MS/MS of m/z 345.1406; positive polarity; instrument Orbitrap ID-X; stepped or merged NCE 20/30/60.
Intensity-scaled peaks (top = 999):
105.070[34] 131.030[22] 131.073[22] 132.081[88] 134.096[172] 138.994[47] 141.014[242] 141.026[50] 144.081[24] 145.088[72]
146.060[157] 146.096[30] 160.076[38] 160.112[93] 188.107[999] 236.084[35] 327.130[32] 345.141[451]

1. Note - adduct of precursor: [M+H]+
2. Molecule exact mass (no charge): 344.1336
3. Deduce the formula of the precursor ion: C19H19F2N2O2+
4. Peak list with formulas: 188.107 C12H14NO+, 160.112 C11H14N+, 146.060 C9H8NO+, 141.014 C7H3F2O+, 134.096 C9H12N+
5. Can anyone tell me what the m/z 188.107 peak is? C12H14NO+
6. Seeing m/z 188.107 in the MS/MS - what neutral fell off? C7H5F2NO
7. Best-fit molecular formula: C19H18F2N2O2
8. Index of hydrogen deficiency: 11
9. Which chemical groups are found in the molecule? amide; lactam; benzene ring; aryl fluoride
10. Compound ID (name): N-[1-(3,4-dimethylphenyl)-2-oxopyrrolidin-3-yl]-3,5-difluorobenzamide
11. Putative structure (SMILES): N1(c2ccc(C)c(C)c2)CCC(NC(=O)c2cc(F)cc(F)c2)C1=O
